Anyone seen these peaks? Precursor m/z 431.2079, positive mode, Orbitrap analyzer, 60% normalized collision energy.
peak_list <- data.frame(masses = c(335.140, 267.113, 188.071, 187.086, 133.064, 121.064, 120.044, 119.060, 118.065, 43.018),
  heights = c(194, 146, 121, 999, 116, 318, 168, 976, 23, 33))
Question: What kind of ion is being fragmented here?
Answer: [M+H]+
Question: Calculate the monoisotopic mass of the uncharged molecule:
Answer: 430.2005
Question: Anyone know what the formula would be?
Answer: C25H26N4O3
Question: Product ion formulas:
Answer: 335.140 C20H19N2O3+; 187.086 C11H11N2O+; 133.064 C9H9O+; 121.064 C8H9O+; 120.044 C7H6NO+; 43.018 C2H3O+
Question: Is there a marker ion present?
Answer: 121.064 = methoxybenzyl
Question: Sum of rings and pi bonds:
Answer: 15
Question: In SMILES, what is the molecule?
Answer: Cc1cc(C)n(Cc2nc(-c3ccc(NC(=O)Cc4ccc(OC)cc4)cc3)oc2C)n1
